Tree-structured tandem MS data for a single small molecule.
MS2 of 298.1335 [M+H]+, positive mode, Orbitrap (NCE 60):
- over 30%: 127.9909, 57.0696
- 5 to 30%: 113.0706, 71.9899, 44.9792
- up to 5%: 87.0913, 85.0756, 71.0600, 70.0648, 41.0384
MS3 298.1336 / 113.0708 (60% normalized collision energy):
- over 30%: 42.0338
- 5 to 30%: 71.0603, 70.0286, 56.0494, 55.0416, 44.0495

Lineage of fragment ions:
C12H20N5O2S+, minus C7H11N3OS gives C5H9N2O+
Formula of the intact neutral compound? C12H19N5O2S. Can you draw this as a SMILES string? CC(C)(C)C(=O)N1CCN(C(=O)Nc2cnns2)CC1.
